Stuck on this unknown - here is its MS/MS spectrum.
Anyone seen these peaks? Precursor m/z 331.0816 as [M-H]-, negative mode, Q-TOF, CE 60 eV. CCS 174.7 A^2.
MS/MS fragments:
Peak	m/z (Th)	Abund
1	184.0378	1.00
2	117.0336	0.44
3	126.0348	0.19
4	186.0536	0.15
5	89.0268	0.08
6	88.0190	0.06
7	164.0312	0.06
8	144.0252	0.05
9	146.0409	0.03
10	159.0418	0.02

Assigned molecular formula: C16H11F3N4O. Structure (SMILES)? O=C(c1ccc2[nH]nnc2c1)N1CCc2c1cccc2C(F)(F)F.
